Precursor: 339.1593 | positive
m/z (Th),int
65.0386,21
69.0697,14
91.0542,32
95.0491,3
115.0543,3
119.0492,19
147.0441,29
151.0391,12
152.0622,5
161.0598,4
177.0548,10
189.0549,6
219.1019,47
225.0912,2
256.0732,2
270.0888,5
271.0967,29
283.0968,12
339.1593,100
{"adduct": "[M+H]+", "neutral_mass": "338.1518", "formula": "C21H22O4", "fragments": "271.0967 C16H15O4+, 219.1019 C13H15O3+, 147.0441 C9H7O2+, 91.0542 C7H7+, 65.0386 C5H5+", "diagnostic_ions": "91.0542 = benzyl/tropylium, 69.0697 = prenyl cation", "np_class": "Shikimates and Phenylpropanoids / Flavonoids / Flavanones", "groups": "ketone, phenol, methoxy, benzene ring, prenyl", "smiles": "COc1cc2c(cc1CC=C(C)C)C(=O)CC(c1ccc(O)cc1)O2", "name": "Bavachinin", "main_family": "Fabaceae", "instrument": "Orbitrap ID-X, MSn scans merged into one pseudo-MS2", "collision_energy": "stepped or merged NCE 20/30/40/60"}
